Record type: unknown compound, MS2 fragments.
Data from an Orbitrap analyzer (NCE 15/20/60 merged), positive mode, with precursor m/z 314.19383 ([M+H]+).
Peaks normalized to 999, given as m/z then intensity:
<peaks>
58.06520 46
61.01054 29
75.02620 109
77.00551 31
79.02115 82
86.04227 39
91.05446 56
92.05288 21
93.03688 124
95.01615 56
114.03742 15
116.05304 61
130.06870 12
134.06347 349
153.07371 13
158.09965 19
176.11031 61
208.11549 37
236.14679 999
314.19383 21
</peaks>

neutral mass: 313.1862
precursor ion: C19H28NOSi+
neutral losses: C6H6 (benzene) to 236.14679
formula: C19H27NOSi
smiles: O(CCCN)[Si](c1ccccc1)(c1ccccc1)C(C)(C)C
